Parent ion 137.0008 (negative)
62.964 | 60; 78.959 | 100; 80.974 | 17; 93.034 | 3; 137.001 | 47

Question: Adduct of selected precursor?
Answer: [M-H]-
Question: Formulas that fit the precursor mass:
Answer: C3H7O4P (-0.9 ppm), C4H7ClO3 (-2.1 ppm)
Question: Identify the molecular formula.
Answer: C3H7O4P
Question: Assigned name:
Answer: Fosfomycin
Question: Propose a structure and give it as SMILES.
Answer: CC1OC1P(=O)(O)O
Question: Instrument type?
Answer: Orbitrap ID-X, MSn scans merged into one pseudo-MS2
Question: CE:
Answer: merged NCE 20/30/40/60
